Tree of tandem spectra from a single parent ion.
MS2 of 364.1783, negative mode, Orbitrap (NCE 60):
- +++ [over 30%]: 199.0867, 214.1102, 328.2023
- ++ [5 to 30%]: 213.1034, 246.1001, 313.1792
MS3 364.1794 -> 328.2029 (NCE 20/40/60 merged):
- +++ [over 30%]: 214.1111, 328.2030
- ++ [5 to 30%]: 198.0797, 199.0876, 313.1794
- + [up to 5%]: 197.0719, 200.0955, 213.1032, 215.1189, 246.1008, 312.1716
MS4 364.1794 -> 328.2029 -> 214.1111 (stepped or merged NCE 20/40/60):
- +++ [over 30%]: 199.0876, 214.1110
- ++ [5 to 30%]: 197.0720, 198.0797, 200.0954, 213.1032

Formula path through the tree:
C19H27ClN3O2- -(ClH)-> C19H26N3O2- -(C6H12NO)-> C13H14N2O-
{"adduct": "[M+Cl]-", "formula": "C19H27N3O2", "smiles": "Cc1[nH]c2ccc(N(C)C)cc2c(=O)c1CN1CC(C)OC(C)C1"}
